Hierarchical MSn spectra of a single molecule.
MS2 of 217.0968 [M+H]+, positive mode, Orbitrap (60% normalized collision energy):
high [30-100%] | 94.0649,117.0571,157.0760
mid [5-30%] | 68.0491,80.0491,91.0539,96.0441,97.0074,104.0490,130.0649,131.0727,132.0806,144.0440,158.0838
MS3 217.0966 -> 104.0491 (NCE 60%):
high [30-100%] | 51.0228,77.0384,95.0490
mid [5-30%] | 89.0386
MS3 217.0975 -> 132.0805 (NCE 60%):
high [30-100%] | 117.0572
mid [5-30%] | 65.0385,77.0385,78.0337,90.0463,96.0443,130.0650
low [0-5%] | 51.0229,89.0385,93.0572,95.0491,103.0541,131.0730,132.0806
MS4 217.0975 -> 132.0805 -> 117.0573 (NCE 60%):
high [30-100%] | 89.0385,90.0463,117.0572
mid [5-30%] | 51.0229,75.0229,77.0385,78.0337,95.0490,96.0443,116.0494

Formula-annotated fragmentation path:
C12H13N2O2+ -(C5H7NO2)-> C7H6N+
- From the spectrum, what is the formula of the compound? C12H12N2O2
- Predicted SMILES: Cc1cc(C(=O)O)c(C)n1-c1ccccn1
